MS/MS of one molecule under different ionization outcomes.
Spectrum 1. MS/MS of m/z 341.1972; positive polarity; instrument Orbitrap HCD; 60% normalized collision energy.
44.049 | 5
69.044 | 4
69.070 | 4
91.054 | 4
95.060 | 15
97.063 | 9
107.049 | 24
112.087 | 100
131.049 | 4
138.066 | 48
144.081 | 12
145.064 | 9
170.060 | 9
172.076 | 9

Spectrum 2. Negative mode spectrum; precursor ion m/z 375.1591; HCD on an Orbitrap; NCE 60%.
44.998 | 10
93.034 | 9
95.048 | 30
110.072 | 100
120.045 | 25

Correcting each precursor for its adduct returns 340.1899 from 341.1972 as [M+H]+, 340.1897 from 375.1591 as [M+Cl]-.
- Which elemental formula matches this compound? C19H24N4O2
- MS2 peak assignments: from the [M+H]+ precursor, 144.081 C10H10N+; 138.066 C6H8N3O+; 112.087 C5H10N3+; 107.049 C7H7O+; 95.060 C5H7N2+
- Enter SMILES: Cc1cc(NC(=O)NC2CC3(CCCC3)Oc3ccccc32)n(C)n1
